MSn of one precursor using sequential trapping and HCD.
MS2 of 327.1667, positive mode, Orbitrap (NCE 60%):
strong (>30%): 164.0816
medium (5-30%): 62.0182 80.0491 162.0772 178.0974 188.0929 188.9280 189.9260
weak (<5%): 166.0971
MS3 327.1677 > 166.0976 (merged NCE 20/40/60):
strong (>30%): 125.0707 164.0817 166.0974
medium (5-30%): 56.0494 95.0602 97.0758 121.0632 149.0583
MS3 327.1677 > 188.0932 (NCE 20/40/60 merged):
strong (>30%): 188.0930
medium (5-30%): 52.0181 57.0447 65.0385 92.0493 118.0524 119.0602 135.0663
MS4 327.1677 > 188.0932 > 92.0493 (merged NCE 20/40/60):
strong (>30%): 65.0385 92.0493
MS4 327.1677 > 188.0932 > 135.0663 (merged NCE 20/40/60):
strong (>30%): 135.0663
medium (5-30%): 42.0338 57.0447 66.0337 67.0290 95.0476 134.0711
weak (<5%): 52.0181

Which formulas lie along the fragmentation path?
C15H19N8O+ -(C7H7N5)-> C8H12N3O+
C15H19N8O+ -(C6H9N3O)-> C9H10N5+ -(C3H3N)-> C6H7N4+
ADDUCT: [M+H]+
FORMULA: C15H18N8O
SMILES: Cc1nnc2ccc(N3CC(N(C)c4nccn(C)c4=O)C3)nn12
